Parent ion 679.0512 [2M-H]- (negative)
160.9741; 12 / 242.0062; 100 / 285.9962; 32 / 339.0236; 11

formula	C12H12N4O4S2
precursor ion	C24H23N8O8S4-
rdbe	9
groups	carboxylic acid, nitrile, sulfonamide, thiophene, pyrazole
smiles	Cc1sc(C(=O)O)cc1S(=O)(=O)Nc1ccn(CCC#N)n1
instrument	Bruker timsTOF Pro 2
collision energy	40 eV
ccs	233.6
